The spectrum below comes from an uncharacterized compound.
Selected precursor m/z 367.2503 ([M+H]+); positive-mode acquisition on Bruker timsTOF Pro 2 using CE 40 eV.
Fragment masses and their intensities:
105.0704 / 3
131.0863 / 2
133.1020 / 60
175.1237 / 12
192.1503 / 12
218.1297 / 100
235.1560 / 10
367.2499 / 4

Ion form [M+H]+; neutral M computed as 367.2503 - 1.0073 = 366.2430.
Mass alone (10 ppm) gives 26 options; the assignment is C22H30N4O, error +2.9 ppm, RDBE 10.
Here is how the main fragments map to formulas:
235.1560 C12H19N4O+, loss of C10H12
218.1297 C12H16N3O+, loss of C10H15N
192.1503 C11H18N3+, loss of C11H13NO
175.1237 C11H15N2+, loss of C11H16N2O
133.1020 C10H13+, loss of C12H18N4O
Matched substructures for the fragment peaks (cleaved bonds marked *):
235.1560 *NC(=O)NCC1CCN(c2ccncc2)CC1
218.1297 *C(=O)NCC1CCN(c2ccncc2)CC1
192.1503 *NCC1CCN(c2ccncc2)CC1
175.1237 *CC1CCN(c2ccncc2)CC1
On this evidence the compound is 1-[1-(2,4-dimethylphenyl)ethyl]-3-{[1-(pyridin-4-yl)piperidin-4-yl]methyl}urea (C22H30N4O), SMILES Cc1ccc(C(C)NC(=O)NCC2CCN(c3ccncc3)CC2)c(C)c1.
